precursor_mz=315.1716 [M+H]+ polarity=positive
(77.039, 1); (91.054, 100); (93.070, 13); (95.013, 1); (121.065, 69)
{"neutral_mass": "314.1630", "formula": "C18H22N2O3", "fragments": "121.065 C8H9O+; 93.070 C7H9+; 91.054 C7H7+", "diagnostic_ions": "91.054 = benzyl/tropylium", "groups": "amide, methoxy, secondary amine, benzene ring, piperidine, furan", "smiles": "COc1ccccc1CNC1CCN(C(=O)c2ccco2)CC1", "instrument": "Bruker timsTOF Pro 2", "collision_energy": "40 eV"}
